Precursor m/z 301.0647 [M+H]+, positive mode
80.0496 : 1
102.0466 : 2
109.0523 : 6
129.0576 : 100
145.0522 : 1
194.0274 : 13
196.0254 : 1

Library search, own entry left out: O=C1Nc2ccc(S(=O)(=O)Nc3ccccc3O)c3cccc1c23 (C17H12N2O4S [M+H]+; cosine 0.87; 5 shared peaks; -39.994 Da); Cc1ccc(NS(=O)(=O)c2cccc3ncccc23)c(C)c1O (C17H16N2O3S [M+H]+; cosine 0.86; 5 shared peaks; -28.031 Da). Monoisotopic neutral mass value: 300.0569. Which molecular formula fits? C15H12N2O3S. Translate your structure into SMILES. O=S(=O)(Nc1ccccc1O)c1cccc2ncccc12. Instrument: Bruker timsTOF Pro 2. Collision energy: 40 eV. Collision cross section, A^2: 163.2.
